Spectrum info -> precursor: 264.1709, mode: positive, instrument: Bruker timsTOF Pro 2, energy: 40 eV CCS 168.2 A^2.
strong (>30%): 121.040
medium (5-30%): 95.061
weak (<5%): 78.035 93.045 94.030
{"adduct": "[M+H]+", "formula": "C14H21N3O2", "precursor_ion": "C14H22N3O2+", "fragments": "121.040 C6H5N2O+, 95.061 C5H7N2+", "smiles": "CC(C)C1OCCC1CNC(=O)Nc1cccnc1"}
